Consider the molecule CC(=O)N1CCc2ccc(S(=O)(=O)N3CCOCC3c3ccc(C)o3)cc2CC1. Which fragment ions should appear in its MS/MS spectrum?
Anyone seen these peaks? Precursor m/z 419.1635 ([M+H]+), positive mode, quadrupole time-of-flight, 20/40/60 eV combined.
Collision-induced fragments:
+++ [30-100%]: m/z 167.095 [C9H13NO2+], 136.076 [C8H10NO+]
++ [5-30%]: m/z 162.092 [C10H12NO+], 204.103, 295.112 [C14H19N2O3S+], 188.108 [C12H14NO+], 94.066 [C6H8N+], 323.107 [C15H19N2O4S+]
+ [0-5%]: m/z 166.087 [C9H12NO2+], 146.097 [C10H12N+], 131.073 [C9H9N+], 173.084 [C11H11NO+], 118.066 [C8H8N+]
